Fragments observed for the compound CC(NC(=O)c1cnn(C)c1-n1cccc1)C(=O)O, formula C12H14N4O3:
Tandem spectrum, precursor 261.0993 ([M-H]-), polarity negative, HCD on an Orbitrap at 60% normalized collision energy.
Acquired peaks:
41.9981[7] [CNO-] 64.0062[15] 66.0344[100] [C4H4N-] 79.0297[6] [C4H3N2-]
